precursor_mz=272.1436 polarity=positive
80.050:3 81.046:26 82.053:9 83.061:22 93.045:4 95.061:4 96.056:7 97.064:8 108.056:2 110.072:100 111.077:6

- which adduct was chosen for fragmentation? [M+H]+
- Possible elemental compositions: C9H22FN3O3S (-1.0 ppm), C12H21N3O2S (+3.2 ppm), C11H23ClFNO3 (+4.7 ppm), C9H19F2N3O4 (+7.2 ppm); 16 CHNOPSFCl formulas within 10 ppm
- Assigned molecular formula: C12H21N3O2S
- Anyone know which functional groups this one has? sulfonamide; pyrazole
- Please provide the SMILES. CN(c1ccn(C)n1)S(=O)(=O)CCC1CCCC1
- Which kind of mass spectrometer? Bruker timsTOF Pro 2
- Collision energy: 60 eV
- Collision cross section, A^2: 164.2
